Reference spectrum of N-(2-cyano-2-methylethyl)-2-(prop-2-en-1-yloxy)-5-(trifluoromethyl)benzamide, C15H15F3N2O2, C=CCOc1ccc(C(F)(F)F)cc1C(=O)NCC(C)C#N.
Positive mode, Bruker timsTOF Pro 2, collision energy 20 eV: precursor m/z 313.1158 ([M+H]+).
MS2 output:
108.0811 ; intensité 100 | 111.0555 ; intensité 12 C5H7N2O+ | 125.1075 ; intensité 4 | 175.0370 ; intensité 7 C8H6F3O+ | 183.0621 ; intensité 10 C10H9F2O+ | 201.0163 ; intensité 4 C9H4F3O2+ | 201.0526 ; intensité 4 C10H8F3O+ | 203.0679 ; intensité 5 C10H10F3O+ | 229.0475 ; intensité 35 C11H8F3O2+ | 246.0738 ; intensité 4 C11H11F3NO2+ | 313.1164 ; intensité 3 C15H16F3N2O2+
